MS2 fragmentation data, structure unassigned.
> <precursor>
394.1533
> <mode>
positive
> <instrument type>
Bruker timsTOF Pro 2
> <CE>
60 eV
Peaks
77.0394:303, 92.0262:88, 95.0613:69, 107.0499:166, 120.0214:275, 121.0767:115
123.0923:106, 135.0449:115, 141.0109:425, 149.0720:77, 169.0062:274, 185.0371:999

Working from [M+H]+: M = 394.1533 - 1.0073 = 393.1460 Da.
formula_candidates=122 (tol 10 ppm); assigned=C19H24ClN3O4; error=+1.2 ppm; rdbe=9
Interpreting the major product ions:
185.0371 C9H10ClO2+, loss of C10H15N3O2
169.0062 C8H6ClO2+, loss of C11H19N3O2
141.0109 C7H6ClO+, loss of C12H19N3O3
107.0499 C7H7O+, loss of C12H18ClN3O3; hydroxybenzyl
77.0394 C6H5+, loss of C13H20ClN3O4; phenyl
Structure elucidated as COc1cc(CNC(=O)c2c3c(nn2C)C(C)OC(C)C3)cc(Cl)c1OC; its formula is C19H24ClN3O4.
Stereochemical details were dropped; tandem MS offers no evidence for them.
